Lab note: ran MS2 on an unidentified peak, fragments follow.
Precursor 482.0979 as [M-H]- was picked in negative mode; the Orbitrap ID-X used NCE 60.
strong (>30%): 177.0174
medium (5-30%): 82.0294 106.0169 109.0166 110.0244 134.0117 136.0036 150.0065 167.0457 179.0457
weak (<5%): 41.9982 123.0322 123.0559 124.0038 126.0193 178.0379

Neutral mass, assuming [M-H]-: 482.0979 + 1.0073 = 483.1052 Da.
Formula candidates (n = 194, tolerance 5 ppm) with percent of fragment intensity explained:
C19H14FN9O6 +0.1 ppm, 100%
C21H17F4N3O6 -0.4 ppm, 100%
C11H15F6N9O6 +0.5 ppm, 100%
C24H19F2N3O4S -2.6 ppm, 100%
Tie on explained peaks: C24H19F2N3O4S vs C19H14FN9O6. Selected C24H19F2N3O4S at -2.6 ppm, RDBE 16.
Identify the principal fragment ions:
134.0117 C6H2N2O2-, loss of C18H16F2NO2S
110.0244 C5H4NO2-, loss of C19H14F2N2O2S
109.0166 C5H3NO2-, loss of C19H15F2N2O2S
106.0169 C5H2N2O-, loss of C19H16F2NO3S
82.0294 C4H4NO-, loss of C20H14F2N2O3S
Spectrum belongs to Baloxavir (C24H19F2N3O4S); structure given as O=C1c2c(O)c(=O)ccn2N(C2c3ccccc3SCc3c2ccc(F)c3F)C2COCCN12.
Because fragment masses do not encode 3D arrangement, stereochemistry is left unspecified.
